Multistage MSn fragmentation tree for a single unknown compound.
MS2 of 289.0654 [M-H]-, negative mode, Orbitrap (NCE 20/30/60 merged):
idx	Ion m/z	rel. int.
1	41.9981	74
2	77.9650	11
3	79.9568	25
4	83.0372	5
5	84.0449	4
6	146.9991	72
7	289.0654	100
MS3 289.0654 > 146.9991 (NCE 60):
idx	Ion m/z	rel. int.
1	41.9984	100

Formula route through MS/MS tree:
C14H13N2O3S- -(C10H8N)-> C4H5NO3S-
Question: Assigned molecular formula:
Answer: C14H14N2O3S
Question: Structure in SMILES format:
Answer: O=C(NS(=O)(=O)Cc1cccc2cccnc12)C1CC1
